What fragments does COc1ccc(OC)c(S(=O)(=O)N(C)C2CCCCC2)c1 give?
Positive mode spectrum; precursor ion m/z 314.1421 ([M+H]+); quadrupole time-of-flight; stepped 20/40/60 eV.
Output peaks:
(65.040;5) C5H5+;(77.038;100) C6H5+;(79.053;21) C6H7+;(83.085;11) C6H11+;(91.051;7);(92.025;42) C6H4O+;(94.041;5) C6H6O+;(98.096;9) C6H12N+;
(105.034;7) C7H5O+;(107.049;47) C7H7O+;(109.065;33) C7H9O+;(125.060;6) C7H9O2+;(137.060;13) C8H9O2+;(137.065;11);(153.054;8);(179.107;6);
(201.021;53) C8H9O4S+;(201.025;9) C11H7NOS+;(232.062;63)
